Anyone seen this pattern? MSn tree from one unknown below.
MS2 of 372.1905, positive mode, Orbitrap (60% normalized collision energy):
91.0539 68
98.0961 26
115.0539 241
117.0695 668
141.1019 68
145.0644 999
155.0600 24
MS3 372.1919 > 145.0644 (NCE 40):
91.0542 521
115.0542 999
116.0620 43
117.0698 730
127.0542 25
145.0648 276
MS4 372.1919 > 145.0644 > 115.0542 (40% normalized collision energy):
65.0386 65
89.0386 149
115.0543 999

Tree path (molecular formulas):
C20H26N3O4+ -(C10H17N3O3)-> C10H9O+ -(CH2O)-> C9H7+
Question: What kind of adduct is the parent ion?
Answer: [M+H]+
Question: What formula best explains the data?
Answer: C20H25N3O4
Question: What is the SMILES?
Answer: CCC1(CC)NC(=O)N(CC(=O)N(C)C(C)c2cc3ccccc3o2)C1=O
